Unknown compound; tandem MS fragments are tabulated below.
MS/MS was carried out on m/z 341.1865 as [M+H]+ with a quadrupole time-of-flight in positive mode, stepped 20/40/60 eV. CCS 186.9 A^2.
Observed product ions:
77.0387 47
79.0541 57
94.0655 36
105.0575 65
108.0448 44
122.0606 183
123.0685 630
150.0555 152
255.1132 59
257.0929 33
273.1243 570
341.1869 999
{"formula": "C20H24N2O3", "smiles": "CCc1cc(C(=O)N(c2ccc(OC)cc2)C(C)C2CC2)cc(=O)[nH]1", "name": "N-(1-cyclopropylethyl)-6-ethyl-N-(4-methoxyphenyl)-2-oxo-1,2-dihydropyridine-4-carboxamide"}
